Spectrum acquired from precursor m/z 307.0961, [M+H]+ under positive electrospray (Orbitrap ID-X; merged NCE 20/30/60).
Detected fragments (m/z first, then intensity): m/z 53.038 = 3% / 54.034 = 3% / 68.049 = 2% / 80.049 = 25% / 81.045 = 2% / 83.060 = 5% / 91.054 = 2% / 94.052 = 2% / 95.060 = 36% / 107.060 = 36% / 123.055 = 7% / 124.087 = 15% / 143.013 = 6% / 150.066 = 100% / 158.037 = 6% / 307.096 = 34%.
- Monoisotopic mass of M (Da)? 306.0884
- List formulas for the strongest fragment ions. 158.037 C7H9ClNO+, 150.066 C7H8N3O+, 124.087 C6H10N3+, 107.060 C6H7N2+, 95.060 C5H7N2+, 83.060 C4H7N2+, 80.049 C5H6N+
- Composition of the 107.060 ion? C6H7N2+
- Provide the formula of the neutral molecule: C14H15ClN4O2
- how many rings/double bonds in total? 9
- Compound: N-(5-CHLORO-2-METHOXYPHENYL)-1H,4H,5H,6H,7H-IMIDAZO[4,5-C]PYRIDINE-5-CARBOXAMIDE
- In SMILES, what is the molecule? COc1ccc(Cl)cc1NC(=O)N1CCc2nc[nH]c2C1
